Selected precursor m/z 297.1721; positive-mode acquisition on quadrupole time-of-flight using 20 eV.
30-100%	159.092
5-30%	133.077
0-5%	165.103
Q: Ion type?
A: [M+H]+
Q: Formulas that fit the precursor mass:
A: C14H29FOS2 (+1.5 ppm), C17H20N4O (+3.8 ppm), C11H22F2N4O3 (-4.0 ppm), C13H25FO6 (+4.4 ppm), C12H20F4N4 (+8.2 ppm); 20 CHNOPSFCl formulas within 10 ppm
Q: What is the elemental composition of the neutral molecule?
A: C17H20N4O
Q: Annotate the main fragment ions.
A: 159.092 C10H11N2+, 133.077 C8H9N2+
Q: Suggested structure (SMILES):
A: CCOc1ccc(NC(C)c2nc3ccccc3n2C)cn1
